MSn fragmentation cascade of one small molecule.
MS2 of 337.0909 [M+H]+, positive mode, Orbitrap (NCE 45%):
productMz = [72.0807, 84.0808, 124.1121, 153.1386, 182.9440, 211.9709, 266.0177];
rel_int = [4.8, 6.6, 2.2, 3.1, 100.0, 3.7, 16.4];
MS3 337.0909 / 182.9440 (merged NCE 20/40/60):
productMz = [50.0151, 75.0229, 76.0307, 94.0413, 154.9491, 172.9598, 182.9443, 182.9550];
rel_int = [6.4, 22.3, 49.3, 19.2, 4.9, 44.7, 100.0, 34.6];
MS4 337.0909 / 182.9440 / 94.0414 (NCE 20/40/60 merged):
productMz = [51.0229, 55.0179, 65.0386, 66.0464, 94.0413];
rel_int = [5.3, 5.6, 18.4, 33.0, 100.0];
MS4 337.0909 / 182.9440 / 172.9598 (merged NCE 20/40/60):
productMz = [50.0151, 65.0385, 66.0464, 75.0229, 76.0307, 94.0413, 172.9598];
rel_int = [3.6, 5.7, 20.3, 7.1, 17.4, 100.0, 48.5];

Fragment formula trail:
C16H22BrN2O+, minus C9H18N2 gives C7H4BrO+
FORMULA: C16H21BrN2O
SMILES: O=C(c1cccc(Br)c1)N1CCC(N2CCCC2)CC1
